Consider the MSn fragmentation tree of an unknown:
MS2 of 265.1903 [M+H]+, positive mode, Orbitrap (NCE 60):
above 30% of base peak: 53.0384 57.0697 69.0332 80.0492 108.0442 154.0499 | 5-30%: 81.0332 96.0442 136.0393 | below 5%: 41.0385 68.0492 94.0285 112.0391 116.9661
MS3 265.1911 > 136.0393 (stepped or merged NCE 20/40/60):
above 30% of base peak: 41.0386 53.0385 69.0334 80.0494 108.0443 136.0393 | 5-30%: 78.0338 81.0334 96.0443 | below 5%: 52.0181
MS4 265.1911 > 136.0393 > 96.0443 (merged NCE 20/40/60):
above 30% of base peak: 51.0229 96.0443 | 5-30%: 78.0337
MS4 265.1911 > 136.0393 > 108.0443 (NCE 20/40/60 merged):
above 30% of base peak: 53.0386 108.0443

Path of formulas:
C15H25N2O2+ -(C8H19N)-> C7H6NO2+ -(C2O)-> C5H6NO+
C15H25N2O2+ -(C8H19N)-> C7H6NO2+ -(CO)-> C6H6NO+
formula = C15H24N2O2
smiles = CC(C)(C)CC(C)(C)NC(=O)c1ncoc1C1CC1
